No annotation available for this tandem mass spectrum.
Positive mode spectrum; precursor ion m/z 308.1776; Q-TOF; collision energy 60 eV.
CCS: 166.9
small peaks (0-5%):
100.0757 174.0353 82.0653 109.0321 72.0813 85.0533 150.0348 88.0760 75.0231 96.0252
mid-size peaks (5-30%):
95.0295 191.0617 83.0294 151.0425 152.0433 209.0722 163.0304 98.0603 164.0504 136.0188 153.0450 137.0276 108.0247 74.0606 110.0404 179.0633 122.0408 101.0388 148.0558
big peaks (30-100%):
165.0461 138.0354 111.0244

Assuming [M+H]+, what neutral mass results? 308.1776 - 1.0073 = 307.1703 Da.
15 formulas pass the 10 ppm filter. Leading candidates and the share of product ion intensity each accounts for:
C17H26NO2P +0.7 ppm, 55%
C16H22FN3O2 +2.3 ppm, 93%
C11H23ClFN7 +5.1 ppm, 49%
C19H21N3O +6.1 ppm, 66%
C9H19F2N9O +7.4 ppm, 49%
Assigning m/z 108.0247 as C6H3FN+ works for C16H22FN3O2; the same peak has no subformula in C19H21N3O.
Fragment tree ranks C16H22FN3O2 first (+2.3 ppm, RDBE 7).
Diagnostic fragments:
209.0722 C10H10FN2O2+, loss of C6H13N
191.0617 C10H8FN2O+, loss of C6H15NO
165.0461 C8H6FN2O+, loss of C8H17NO
163.0304 C8H4FN2O+, loss of C8H19NO
138.0354 C7H5FNO+, loss of C9H18N2O
Fragment-to-structure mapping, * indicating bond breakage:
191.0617 *CC(*)CNc1nc2cc(F)ccc2o1
165.0461 *CNc1nc2cc(F)ccc2o1
163.0304 *CNc1nc2cc(F)ccc2o1
138.0354 *c1nc2cc(F)ccc2o1
So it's CC(C)CN1CCOC(CNc2nc3cc(F)ccc3o2)C1, which fits C16H22FN3O2.
